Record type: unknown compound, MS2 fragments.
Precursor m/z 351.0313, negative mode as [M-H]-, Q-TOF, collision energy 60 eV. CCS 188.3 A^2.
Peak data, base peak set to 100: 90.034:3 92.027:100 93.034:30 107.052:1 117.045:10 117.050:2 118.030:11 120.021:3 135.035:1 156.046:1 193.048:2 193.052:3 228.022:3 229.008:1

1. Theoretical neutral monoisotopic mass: 352.0381
2. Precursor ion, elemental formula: C16H13Cl2N2O3-
3. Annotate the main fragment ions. 228.022 C13H7ClNO-; 118.030 C7H4NO-; 93.034 C6H5O-; 90.034 C6H4N-
4. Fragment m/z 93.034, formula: C6H5O-
5. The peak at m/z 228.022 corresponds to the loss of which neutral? C3H6ClNO2
6. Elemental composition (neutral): C16H14Cl2N2O3
7. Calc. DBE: 10
8. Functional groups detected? amide, benzene ring, aryl chloride
9. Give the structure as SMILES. c1(C(=O)NCc2ccc(Cl)cc2Cl)ccc(OCC(N)=O)cc1
10. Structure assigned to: 4-(carbamoylmethoxy)-N-[(2,4-dichlorophenyl)methyl]benzamide
